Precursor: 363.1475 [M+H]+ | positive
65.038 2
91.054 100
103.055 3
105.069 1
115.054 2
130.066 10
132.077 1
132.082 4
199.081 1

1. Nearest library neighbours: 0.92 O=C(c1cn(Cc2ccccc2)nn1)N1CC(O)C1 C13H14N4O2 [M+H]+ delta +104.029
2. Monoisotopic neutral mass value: 362.1379
3. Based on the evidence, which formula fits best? C20H18N4O3
4. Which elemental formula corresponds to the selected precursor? C20H19N4O3+
5. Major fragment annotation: 132.082 C9H10N+; 130.066 C9H8N+; 103.055 C8H7+; 91.054 C7H7+
6. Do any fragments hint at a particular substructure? 91.054 = benzyl/tropylium
7. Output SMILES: O=C(O)C1Cc2ccccc2CN1C(=O)c1cn(Cc2ccccc2)nn1
8. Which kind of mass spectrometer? Bruker timsTOF Pro 2
9. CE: 60 eV
10. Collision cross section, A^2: 186.9
